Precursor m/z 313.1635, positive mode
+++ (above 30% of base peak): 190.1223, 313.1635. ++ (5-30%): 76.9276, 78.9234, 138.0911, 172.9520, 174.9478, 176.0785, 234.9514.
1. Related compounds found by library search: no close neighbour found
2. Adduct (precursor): [M+Na]+
3. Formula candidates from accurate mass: C15H22N4O2 (0.0 ppm), C10H23ClN8 (+3.0 ppm), C10H22F4N4O (+4.5 ppm); 7 CHNOPSFCl formulas within 5 ppm
4. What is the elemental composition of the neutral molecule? C15H22N4O2
5. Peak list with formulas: 138.0911 C8H12NO+
6. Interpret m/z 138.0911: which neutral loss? C7H10N3NaO
7. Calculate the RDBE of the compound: 7
8. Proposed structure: Cc1noc(C)c1C(C)(C)NC(=O)c1cnn(C(C)C)c1
9. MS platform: Orbitrap ID-X
10. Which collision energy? merged NCE 20/30/60
